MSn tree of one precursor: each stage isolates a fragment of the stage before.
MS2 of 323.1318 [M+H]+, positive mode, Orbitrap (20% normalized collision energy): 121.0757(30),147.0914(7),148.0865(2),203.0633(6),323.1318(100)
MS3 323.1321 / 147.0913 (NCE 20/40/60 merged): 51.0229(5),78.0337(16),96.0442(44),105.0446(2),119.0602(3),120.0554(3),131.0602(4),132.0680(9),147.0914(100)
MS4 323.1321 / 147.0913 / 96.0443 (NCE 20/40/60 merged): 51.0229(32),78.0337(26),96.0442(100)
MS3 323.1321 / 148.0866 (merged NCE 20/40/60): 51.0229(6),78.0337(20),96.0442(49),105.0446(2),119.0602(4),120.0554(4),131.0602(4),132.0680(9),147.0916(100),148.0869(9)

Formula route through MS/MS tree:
C18H19N4S+, minus C9H8N2S gives C9H11N2+
C18H19N4S+, minus C10H9NS gives C8H10N3+
- What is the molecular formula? C18H18N4S
- Molecular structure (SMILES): c1ccc(-c2csc(N3CCN(c4ccccn4)CC3)n2)cc1
